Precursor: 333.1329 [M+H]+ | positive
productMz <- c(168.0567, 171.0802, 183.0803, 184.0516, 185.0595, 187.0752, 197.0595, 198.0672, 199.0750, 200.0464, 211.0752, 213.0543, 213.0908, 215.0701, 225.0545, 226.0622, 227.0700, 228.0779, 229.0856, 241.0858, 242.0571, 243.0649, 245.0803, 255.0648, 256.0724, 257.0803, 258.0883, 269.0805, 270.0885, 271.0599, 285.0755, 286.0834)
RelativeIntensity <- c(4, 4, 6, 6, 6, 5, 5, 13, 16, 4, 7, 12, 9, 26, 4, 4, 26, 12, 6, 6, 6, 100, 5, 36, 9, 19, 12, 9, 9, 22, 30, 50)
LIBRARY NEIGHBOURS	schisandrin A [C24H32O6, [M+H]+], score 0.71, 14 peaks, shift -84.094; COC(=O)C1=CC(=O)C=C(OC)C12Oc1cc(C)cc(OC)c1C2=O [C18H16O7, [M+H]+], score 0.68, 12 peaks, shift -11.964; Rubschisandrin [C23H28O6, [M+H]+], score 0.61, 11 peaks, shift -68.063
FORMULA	C18H20O6
FRAGMENTS	286.0834 C16H14O5+, 285.0755 C16H13O5+, 255.0648 C15H11O4+
SMILES	COC(=O)c1ccc(OC)c(-c2c(OC)cc(OC)cc2OC)c1
INSTRUMENT	Orbitrap ID-X
COLLISION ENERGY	NCE 60
